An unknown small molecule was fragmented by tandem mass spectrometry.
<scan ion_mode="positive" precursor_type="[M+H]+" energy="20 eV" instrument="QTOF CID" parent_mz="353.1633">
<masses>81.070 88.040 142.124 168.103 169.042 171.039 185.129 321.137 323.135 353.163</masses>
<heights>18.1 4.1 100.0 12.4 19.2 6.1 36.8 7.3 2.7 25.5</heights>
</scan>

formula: C18H25ClN2O3
smiles: COCC(NC(=O)N1CCOCC2(CCC2)C1)c1ccc(Cl)cc1
